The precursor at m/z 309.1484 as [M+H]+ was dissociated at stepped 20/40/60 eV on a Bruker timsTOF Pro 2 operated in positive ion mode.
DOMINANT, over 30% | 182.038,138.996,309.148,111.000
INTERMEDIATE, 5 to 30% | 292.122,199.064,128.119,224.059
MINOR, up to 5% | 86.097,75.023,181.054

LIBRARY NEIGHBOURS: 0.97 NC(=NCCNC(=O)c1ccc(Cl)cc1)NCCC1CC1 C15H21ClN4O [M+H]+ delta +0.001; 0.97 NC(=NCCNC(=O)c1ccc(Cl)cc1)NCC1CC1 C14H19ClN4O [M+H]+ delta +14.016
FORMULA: C15H21ClN4O
NAME: N-[2-({amino[(cyclobutylmethyl)amino]methylidene}amino)ethyl]-4-chlorobenzamide
SMILES: NC(=NCCNC(=O)c1ccc(Cl)cc1)NCC1CCC1
